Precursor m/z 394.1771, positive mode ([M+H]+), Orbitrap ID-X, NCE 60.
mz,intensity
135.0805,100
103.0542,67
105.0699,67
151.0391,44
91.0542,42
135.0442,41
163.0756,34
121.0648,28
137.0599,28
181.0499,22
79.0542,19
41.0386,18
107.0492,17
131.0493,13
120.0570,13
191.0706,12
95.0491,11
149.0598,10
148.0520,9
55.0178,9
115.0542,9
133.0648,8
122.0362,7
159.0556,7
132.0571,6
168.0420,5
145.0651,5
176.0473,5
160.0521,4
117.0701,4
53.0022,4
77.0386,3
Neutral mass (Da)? 393.1689. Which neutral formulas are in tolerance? C22H29ClFNS (+1.3 ppm), C12H27ClF3N7S (+2.3 ppm), C22H23N3O4 (+2.5 ppm), C16H25F2N3O6 (-3.4 ppm), C20H20FN7O (-3.8 ppm); 46 CHNOPSFCl formulas within 5 ppm. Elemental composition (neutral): C22H23N3O4. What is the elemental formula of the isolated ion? C22H24N3O4+. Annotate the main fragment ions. 151.0391 C8H7O3+, 135.0805 C9H11O+, 105.0699 C8H9+, 103.0542 C8H7+, 91.0542 C7H7+. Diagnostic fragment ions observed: 135.0442 = methylenedioxybenzyl or methoxybenzoyl, 91.0542 = benzyl/tropylium. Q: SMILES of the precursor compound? C=CCOc1cc(OC)ccc1C(=O)NC(C)c1nc(Cc2ccccc2)no1.
